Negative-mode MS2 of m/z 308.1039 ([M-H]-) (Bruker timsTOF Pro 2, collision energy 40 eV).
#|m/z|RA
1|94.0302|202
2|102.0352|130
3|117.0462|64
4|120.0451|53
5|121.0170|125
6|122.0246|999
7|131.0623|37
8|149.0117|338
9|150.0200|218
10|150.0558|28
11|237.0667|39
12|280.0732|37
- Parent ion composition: C17H14N3O3-
- Key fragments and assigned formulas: 150.0200 C7H4NO3-; 149.0117 C7H3NO3-; 122.0246 C6H4NO2-; 121.0170 C6H3NO2-; 120.0451 C7H6NO-; 117.0462 C7H5N2-; 102.0352 C7H4N-; 94.0302 C5H4NO-
- Write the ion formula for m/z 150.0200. C7H4NO3-
- Determine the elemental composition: C17H15N3O3
- Present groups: amide; aniline nitrogen; nitrile; benzene ring
- Which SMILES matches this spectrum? N#Cc1cccc(NCC(=O)Nc2ccc3c(c2)OCCO3)c1
